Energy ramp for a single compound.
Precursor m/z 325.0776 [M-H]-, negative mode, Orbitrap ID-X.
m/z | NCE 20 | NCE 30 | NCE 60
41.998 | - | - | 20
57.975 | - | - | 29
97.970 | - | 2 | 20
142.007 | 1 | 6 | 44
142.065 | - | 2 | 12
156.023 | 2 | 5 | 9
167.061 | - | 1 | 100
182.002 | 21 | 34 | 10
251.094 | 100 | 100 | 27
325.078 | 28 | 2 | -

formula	C16H14N4O2S
smiles	Cc1n[nH]c(SCC(=O)Nc2ccc3ccccc3c2)nc1=O
